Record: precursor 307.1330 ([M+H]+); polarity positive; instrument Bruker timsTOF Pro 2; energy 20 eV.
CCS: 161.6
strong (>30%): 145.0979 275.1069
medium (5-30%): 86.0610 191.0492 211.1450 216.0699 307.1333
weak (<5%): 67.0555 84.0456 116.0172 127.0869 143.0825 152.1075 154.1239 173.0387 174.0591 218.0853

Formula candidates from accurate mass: C12H22N2O5S (+2.6 ppm), C14H19N4O2P (+3.8 ppm), C12H23ClN4OS (-7.8 ppm), C16H14N6O (+9.2 ppm), C12H19FN2O6 (+9.8 ppm); 43 CHNOPSFCl formulas within 10 ppm
Elemental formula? C12H22N2O5S
Main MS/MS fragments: 275.1069 C11H19N2O4S+; 216.0699 C9H14NO3S+; 191.0492 C6H11N2O3S+; 145.0979 C6H13N2O2+; 86.0610 C4H8NO+
Loss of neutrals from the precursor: CH4O (methanol) to 275.1069
2D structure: CNC(=O)C1CN(S(=O)(=O)C2(COC)CC2C)CCO1
